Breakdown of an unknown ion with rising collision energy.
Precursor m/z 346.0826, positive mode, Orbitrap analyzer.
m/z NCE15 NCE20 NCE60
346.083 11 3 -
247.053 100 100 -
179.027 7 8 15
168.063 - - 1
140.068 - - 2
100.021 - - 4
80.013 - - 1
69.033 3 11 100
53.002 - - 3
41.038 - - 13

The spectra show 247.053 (C12H11N2O2S+) as the strongest signal at low energy, with 69.033 (C4H5O+) taking its place at high energy.
{"adduct": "[M+H]+", "fragments": "247.053 C12H11N2O2S+, 179.027 C8H7N2OS+, 69.033 C4H5O+, 41.038 C3H5+", "formula": "C14H14F3N3O2S", "smiles": "CC(Cn1nc(-c2cccs2)ccc1=O)C(=O)NCC(F)(F)F"}
